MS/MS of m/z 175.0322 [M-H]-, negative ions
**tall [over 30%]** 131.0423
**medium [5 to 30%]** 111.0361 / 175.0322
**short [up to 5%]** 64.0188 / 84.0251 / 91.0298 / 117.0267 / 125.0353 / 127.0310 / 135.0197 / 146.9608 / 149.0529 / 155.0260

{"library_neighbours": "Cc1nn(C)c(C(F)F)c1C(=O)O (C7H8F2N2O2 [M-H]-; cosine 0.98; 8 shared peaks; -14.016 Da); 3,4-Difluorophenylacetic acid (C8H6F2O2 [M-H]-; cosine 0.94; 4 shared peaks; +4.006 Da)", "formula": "C6H6F2N2O2", "precursor_ion": "C6H5F2N2O2-", "fragments": "131.0423 C5H5F2N2-, 127.0310 C5H4FN2O-, 111.0361 C5H4FN2-", "smiles": "Cn1ncc(C(=O)O)c1C(F)F", "instrument": "Orbitrap ID-X", "collision_energy": "15% (normalized)"}
